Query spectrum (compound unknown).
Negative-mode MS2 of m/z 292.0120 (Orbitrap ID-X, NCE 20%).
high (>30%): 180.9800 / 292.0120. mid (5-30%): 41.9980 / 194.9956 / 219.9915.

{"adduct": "[M-H]-", "neutral_mass": "293.0203", "precursor_ion": "C12H7ClN3O4-", "fragments": "194.9956 C8H4ClN2O2-, 180.9800 C7H2ClN2O2-, 41.9980 CNO-", "diagnostic_ions": "41.9980 = cyanate", "formula": "C12H8ClN3O4", "rdbe": "10", "groups": "imide; pyridine; aryl chloride", "smiles": "O=C1CCC(N2C(=O)c3ccnc(Cl)c3C2=O)C(=O)N1"}
